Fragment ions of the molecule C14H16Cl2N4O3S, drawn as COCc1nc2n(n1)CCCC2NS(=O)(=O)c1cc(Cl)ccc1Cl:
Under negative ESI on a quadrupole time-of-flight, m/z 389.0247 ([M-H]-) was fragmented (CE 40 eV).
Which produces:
mid-size peaks: [223.933 [C6H4Cl2NO2S-] 179.094 [C8H11N4O-] 159.972 137.048 [C5H5N4O-] 80.026 [C3H2N3-]]
big peaks: [144.961 [C6H3Cl2-] 112.052 [C4H6N3O-]]
